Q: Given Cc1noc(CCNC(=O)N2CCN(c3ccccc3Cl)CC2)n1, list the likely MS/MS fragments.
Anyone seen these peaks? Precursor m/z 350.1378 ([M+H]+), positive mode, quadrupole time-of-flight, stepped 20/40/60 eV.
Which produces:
118.066 (9%) = C8H8N+; 119.073 (9%) = C8H9N+; 138.011 (5%) = C7H5ClN+; 140.027 (2%) = C7H7ClN+; 154.042 (30%) = C8H9ClN+; 154.061 (5%) = C6H8N3O2+;
181.053 (5%) = C9H10ClN2+; 194.061 (4%); 195.069 (4%) = C10H12ClN2+; 197.085 (100%) = C10H14ClN2+; 223.064 (30%) = C11H12ClN2O+
Ion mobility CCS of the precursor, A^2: 181.5
